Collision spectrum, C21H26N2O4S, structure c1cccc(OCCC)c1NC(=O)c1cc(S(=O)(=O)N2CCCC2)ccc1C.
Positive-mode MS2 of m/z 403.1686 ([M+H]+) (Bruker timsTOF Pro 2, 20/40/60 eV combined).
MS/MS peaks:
91.054 <13> C7H7+
119.050 <46> C8H7O+
134.037 <7> C8H6O2+
135.045 <16> C8H7O2+
183.012 <31> C8H7O3S+
252.070 <100> C12H14NO3S+
254.067 <6>
403.169 <6> C21H27N2O4S+
